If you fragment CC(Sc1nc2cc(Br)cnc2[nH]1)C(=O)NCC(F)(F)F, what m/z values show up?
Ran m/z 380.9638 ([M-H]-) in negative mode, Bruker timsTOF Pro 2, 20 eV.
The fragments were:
m, 5 to 30%:
227.9234	272.9600	281.9344
s, over 30%:
380.9640	292.9662
